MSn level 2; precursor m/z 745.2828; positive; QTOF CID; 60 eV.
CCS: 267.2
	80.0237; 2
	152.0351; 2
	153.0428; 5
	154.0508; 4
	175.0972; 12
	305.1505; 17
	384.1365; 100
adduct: [2M+Na]+
neutral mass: 361.1460
formula: C18H23N3O3S
fragments: 153.0428 C8H6N2Na+
name: 2-[N-(4-cyanophenyl)methanesulfonamido]-N-cyclopentyl-N-cyclopropylacetamide
smiles: CS(=O)(=O)N(CC(=O)N(C1CCCC1)C1CC1)c1ccc(C#N)cc1
